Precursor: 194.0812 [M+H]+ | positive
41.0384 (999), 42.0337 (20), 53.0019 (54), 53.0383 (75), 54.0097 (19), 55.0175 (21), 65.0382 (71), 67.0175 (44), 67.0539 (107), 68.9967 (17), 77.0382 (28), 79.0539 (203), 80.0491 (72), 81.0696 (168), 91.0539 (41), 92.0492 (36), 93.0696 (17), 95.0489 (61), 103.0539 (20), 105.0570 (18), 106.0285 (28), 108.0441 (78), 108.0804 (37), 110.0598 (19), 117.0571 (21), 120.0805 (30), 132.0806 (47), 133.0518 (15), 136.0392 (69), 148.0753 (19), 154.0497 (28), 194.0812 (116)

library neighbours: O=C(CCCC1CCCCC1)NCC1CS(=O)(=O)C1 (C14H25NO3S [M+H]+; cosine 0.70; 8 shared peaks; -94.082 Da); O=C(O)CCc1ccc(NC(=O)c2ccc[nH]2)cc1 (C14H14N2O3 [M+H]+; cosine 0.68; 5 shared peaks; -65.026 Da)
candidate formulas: C10H11NO3 (+0.2 ppm), C8H13F2NS (+1.3 ppm), C5H12ClN5O (+4.6 ppm)
formula: C10H11NO3
smiles: Cc1cc(=O)c(C(=O)O)cn1C1CC1
instrument: Orbitrap ID-X
collision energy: NCE 60%
